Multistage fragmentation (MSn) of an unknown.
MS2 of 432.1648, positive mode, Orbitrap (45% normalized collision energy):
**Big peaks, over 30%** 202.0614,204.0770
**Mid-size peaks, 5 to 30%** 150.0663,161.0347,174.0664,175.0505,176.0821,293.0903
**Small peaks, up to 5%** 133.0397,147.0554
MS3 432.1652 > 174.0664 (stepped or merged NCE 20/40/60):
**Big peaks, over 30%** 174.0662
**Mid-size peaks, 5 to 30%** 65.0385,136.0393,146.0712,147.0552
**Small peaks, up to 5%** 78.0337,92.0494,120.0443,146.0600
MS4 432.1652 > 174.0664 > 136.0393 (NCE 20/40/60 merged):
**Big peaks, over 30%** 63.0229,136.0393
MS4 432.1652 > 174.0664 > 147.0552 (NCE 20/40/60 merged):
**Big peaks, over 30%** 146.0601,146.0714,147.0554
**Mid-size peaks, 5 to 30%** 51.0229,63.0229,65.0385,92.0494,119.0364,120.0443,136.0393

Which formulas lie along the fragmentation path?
C21H21F3N5O2+ -(C12H13F3N2O)-> C9H8N3O+ -(CHN)-> C8H7N2O+
What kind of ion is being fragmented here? [M+H]+
Provide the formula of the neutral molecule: C21H20F3N5O2
Putative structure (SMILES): Cn1cc(-n2cc(C(=O)N3CCN(c4cccc(C(F)(F)F)c4)CC3)ccc2=O)cn1
